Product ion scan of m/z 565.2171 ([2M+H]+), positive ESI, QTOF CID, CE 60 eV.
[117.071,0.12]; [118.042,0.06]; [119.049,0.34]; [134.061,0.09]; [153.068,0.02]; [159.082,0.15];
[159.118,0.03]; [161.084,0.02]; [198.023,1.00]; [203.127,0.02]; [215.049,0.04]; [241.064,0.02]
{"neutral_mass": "282.1038", "formula": "C13H18N2O3S", "precursor_ion": "C26H37N4O6S2+", "groups": "amide; sulfonamide; benzene ring", "smiles": "C=CCC(C)NC(=O)c1cccc(CS(N)(=O)=O)c1"}
